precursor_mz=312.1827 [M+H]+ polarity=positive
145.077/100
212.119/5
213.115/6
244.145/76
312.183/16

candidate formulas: C17H21N5O (+2.6 ppm), C13H26FNO6 (+3.2 ppm), C11H23F2N5O3 (-4.7 ppm), C16H25NO5 (+6.9 ppm), C15H31Cl2NO (-9.1 ppm); 20 CHNOPSFCl formulas within 10 ppm
formula: C17H21N5O
smiles: COC1CC(c2ncc[nH]2)N(Cc2ccc3c(c2)ncn3C)C1
name: 5-{[(4R)-2-(1H-imidazol-2-yl)-4-methoxypyrrolidin-1-yl]methyl}-1-methyl-1H-1,3-benzodiazole
instrument: Bruker timsTOF Pro 2
collision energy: 20 eV
ccs: 170.8
